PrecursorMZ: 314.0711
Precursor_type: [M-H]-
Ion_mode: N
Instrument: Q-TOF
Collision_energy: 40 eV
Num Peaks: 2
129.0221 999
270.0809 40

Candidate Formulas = C16H14ClN3O2 (+2.9 ppm), C9H8F3N9O (-6.4 ppm), C11H14ClF4N3O (+7.1 ppm), C13H18ClN3O2S (-7.8 ppm), C10H21NO6S2 (-8.4 ppm); 55 CHNOPSFCl formulas within 10 ppm
Formula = C16H14ClN3O2
Smiles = Cc1nn(Cc2cc(C(=O)O)c3ccccc3n2)c(C)c1Cl
